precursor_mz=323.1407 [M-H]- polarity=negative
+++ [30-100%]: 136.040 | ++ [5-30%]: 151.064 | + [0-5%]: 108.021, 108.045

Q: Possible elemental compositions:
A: C19H20N2O3 (+1.8 ppm), C11H24N4O5S (+3.8 ppm), C14H18F2N6O (-9.4 ppm); 41 CHNOPSFCl formulas within 10 ppm
Q: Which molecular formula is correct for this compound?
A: C19H20N2O3
Q: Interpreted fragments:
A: 151.064 C8H9NO2-
Q: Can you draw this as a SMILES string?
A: COc1ccc(N(C)C(=O)c2c(C)[nH]c3ccccc23)cc1OC
Q: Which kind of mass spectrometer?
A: Bruker timsTOF Pro 2
Q: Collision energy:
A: 40 eV
Q: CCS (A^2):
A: 173.3
